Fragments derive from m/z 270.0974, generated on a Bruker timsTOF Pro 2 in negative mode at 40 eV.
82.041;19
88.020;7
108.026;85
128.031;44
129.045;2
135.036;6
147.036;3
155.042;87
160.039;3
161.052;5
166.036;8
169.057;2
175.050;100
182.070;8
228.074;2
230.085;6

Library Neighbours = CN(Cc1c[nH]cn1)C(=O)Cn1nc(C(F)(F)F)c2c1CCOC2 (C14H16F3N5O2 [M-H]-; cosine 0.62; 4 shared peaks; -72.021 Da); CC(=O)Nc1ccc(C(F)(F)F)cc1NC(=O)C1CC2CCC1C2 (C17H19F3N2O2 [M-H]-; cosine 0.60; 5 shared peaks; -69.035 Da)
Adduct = [M-H]-
Formula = C11H12F3N5
Precursor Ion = C11H11F3N5-
Smiles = Cc1cc(C(F)(F)F)cnc1NCCc1c[nH]nn1
